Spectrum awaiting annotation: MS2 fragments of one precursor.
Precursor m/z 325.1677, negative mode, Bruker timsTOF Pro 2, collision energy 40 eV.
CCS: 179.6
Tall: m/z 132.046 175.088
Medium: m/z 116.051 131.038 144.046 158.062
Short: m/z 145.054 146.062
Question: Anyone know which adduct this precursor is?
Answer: [M-H]-
Question: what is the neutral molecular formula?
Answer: C18H22N4O2
Question: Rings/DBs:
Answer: 10
Question: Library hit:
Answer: N-[2-(2-oxo-2,3-dihydro-1H-indol-1-yl)ethyl]-2-(1,3,5-trimethyl-1H-pyrazol-4-yl)acetamide
Question: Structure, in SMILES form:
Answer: Cc1nn(C)c(C)c1CC(=O)NCCN1C(=O)Cc2ccccc21
